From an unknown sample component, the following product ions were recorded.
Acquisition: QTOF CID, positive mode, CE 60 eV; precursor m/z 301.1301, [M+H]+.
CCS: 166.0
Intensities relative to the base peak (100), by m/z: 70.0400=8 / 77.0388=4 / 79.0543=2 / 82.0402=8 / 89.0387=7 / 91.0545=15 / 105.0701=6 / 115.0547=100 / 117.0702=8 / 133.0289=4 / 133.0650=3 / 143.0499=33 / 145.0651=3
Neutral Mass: 300.1222
Precursor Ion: C15H17N4O3+
Fragments: 143.0499 C10H7O+; 115.0547 C9H7+; 91.0545 C7H7+
Diagnostic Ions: 91.0545 = benzyl/tropylium; 77.0388 = phenyl
Formula: C15H16N4O3
Rdbe: 10
Groups: lactone, amide, benzene ring
Smiles: CN(Cc1nnc[nH]1)C(=O)C1(C)Cc2ccccc2C(=O)O1
